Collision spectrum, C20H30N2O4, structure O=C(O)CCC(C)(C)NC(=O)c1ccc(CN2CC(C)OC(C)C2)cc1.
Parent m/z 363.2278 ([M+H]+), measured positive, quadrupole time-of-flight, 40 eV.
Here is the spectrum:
strong (>30%): 106.0656 [C7H8N+] 134.0604 [C8H8NO+]
medium (5-30%): 118.0417 [C8H6O+] 176.1073 [C11H14NO+] 230.1177 [C14H16NO2+] 248.1284 [C14H18NO3+]
weak (<5%): 90.0470 [C7H6+] 91.0546 [C7H7+] 114.0917 [C6H12NO+] 133.1016 135.0442 147.1045 [C10H13N+] 158.0972 [C11H12N+] 175.0995 [C11H13NO+] 220.1332 [C13H18NO2+] 232.1332 [C14H18NO2+]
